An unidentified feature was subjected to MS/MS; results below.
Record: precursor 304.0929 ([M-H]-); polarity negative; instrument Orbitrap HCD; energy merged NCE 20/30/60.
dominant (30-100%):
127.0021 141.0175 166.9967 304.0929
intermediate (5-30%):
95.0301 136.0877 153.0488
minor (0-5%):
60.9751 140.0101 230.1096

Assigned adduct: [M-H]-. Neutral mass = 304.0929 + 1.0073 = 305.1002 Da.
Taking C15H16FN3OS from the 19 candidates at 5 ppm (+1.2 ppm error, RDBE 9).
Observed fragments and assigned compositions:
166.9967 C8H4FOS-, loss of C7H11N3
141.0175 C7H6FS-, loss of C8H9N3O
136.0877 C7H10N3-, loss of C8H5FOS
127.0021 C6H4FS-, loss of C9H11N3O
95.0301 C6H4F-, loss of C9H11N3OS
Structural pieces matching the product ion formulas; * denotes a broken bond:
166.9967 *C(=O)CSc1ccc(F)cc1
141.0175 *CSc1ccc(F)cc1
136.0877 *Nc1c2c(nn1C)CCC2
127.0021 *Sc1ccc(F)cc1
So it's Cn1nc2c(c1NC(=O)CSc1ccc(F)cc1)CCC2, which fits C15H16FN3OS.
